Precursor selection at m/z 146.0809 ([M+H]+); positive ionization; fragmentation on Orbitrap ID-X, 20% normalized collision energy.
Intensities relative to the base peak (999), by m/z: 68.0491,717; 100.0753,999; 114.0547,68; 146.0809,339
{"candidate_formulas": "C6H11NO3 (-1.9 ppm)", "formula": "C6H11NO3", "fragments": "114.0547 C5H8NO2+, 100.0753 C5H10NO+, 68.0491 C4H6N+", "smiles": "C1(C(=O)O)CC(OC)CN1", "name": "(2s,4r)-4-methoxyproline"}
